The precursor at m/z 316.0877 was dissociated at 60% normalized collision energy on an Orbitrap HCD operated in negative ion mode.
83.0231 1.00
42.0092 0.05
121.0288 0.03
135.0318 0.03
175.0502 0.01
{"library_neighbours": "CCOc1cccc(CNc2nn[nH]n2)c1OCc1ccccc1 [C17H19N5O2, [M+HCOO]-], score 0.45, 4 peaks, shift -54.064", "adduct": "[M-H]-", "formula": "C14H15N5O2S", "groups": "methoxy; benzene ring; thiophene", "smiles": "COc1cc(CNc2nn[nH]n2)ccc1OCc1cccs1", "name": "N-[[3-methoxy-4-(thiophen-2-ylmethoxy)phenyl]methyl]-2H-tetrazol-5-amine"}
